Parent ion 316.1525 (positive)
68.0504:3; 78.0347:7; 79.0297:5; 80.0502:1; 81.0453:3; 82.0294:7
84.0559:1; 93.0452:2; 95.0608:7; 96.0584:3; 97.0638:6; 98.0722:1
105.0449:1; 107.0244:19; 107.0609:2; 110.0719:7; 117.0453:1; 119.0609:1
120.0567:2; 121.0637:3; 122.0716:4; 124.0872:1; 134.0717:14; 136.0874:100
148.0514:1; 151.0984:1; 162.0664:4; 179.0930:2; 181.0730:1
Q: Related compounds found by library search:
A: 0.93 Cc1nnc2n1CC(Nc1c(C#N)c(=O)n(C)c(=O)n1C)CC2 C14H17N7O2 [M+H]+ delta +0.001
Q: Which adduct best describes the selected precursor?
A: [M+H]+
Q: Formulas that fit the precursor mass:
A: C11H26NO7P (+1.7 ppm), C14H17N7O2 (+2.7 ppm), C12H27Cl2N3O2 (-8.9 ppm), C11H18F5N5 (-9.6 ppm); 38 CHNOPSFCl formulas within 10 ppm
Q: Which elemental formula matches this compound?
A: C14H17N7O2
Q: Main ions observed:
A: 162.0664 C8H8N3O+, 136.0874 C7H10N3+, 134.0717 C7H8N3+, 122.0716 C6H8N3+, 110.0719 C5H8N3+, 107.0244 C5H3N2O+, 95.0608 C5H7N2+, 79.0297 C4H3N2+
Q: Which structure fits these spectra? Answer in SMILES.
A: Cc1nc2n(n1)CC(Nc1c(C#N)c(=O)n(C)c(=O)n1C)CC2
Q: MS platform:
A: Bruker timsTOF Pro 2
Q: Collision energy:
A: 60 eV
Q: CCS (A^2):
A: 170.9
